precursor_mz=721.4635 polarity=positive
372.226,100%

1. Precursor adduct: [2M+Na]+
2. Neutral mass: 349.2365
3. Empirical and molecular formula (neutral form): C19H31N3O3
4. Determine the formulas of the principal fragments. 372.226 C19H31N3NaO3+
5. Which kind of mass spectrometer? Bruker timsTOF Pro 2
6. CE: 60 eV
7. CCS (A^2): 257.4
